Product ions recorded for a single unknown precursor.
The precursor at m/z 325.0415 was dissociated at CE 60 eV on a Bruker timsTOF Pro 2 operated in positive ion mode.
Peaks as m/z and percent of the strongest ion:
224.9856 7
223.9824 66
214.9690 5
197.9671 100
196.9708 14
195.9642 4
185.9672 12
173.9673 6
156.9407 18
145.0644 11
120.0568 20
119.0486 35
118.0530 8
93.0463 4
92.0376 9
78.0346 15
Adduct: [M+H]+
Formula: C11H13BrN6O
Smiles: COC1CC(c2ncn[nH]2)N(c2ncc(Br)cn2)C1
